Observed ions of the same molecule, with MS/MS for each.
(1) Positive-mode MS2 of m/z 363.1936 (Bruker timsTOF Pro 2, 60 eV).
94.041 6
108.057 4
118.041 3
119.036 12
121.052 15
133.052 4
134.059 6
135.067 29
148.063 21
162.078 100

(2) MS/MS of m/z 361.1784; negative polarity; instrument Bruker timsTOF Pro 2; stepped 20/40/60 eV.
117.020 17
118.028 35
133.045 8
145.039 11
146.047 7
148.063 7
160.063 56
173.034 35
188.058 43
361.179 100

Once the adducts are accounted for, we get 362.1863 from 363.1936 as [M+H]+, 362.1857 from 361.1784 as [M-H]-.
Q: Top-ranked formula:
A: C20H22N6O
Q: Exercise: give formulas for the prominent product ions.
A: from the [M-H]- precursor, 188.058 C8H6N5O-; 173.034 C7H3N5O-; 160.063 C7H6N5-; 146.047 C6H4N5-; 117.020 C5HN4-
Q: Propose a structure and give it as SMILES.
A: Cc1ccccc1C1=CCN(C(=O)CN(C)c2ncnc3nc[nH]c23)CC1
